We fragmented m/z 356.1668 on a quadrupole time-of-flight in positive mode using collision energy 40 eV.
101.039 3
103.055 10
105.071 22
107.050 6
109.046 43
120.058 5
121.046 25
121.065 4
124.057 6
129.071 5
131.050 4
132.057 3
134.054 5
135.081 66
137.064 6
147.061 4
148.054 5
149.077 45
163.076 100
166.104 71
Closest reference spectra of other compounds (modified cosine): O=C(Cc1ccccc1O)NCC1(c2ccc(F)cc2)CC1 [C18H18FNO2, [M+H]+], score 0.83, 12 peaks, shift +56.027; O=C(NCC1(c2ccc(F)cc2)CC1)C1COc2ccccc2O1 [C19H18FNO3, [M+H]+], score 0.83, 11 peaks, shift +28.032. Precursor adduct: [M+H]+. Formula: C21H22FNO3. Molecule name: N-{[1-(4-fluorophenyl)cyclopropyl]methyl}-6-methoxy-3,4-dihydro-2H-1-benzopyran-3-carboxamide. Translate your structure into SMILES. COc1ccc2c(c1)CC(C(=O)NCC1(c3ccc(F)cc3)CC1)CO2.
